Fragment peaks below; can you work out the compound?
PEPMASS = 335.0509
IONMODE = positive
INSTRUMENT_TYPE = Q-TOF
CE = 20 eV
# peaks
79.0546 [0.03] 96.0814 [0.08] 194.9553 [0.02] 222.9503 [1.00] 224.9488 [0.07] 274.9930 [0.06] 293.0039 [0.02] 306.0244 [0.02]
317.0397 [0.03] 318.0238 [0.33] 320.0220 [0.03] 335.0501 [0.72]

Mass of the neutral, [M+H]+ basis: 335.0509 - 1.0073 = 334.0436 Da
The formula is C14H15BrN4O (+2.1 ppm, RDBE 9).
Working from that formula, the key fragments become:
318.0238 C14H13BrN3O+, loss of ammonia (H3N)
274.9930 C11H8BrN4+, loss of C3H8O
222.9503 C8H4BrN2O+, loss of C6H12N2
96.0814 C6H10N+, loss of C8H6BrN3O
Assign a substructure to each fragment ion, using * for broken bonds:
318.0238 *C12CCC1CN(C(=O)c1ccc3c(Br)cnn3c1)C2
222.9503 *C(=O)c1ccc2c(Br)cnn2c1
Match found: C14H15BrN4O / NC12CCC1CN(C(=O)c1ccc3c(Br)cnn3c1)C2
Stereochemistry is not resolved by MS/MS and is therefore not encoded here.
